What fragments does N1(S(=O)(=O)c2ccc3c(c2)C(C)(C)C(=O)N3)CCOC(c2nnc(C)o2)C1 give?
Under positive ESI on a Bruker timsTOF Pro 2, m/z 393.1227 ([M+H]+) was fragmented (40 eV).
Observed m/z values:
111.0562|2 117.0569|3 132.0820|7 145.0524|2 148.0763|9 160.0764|100 170.0932|2 176.0719|43 188.0827|8 224.0390|27
CCS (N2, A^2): 193.2
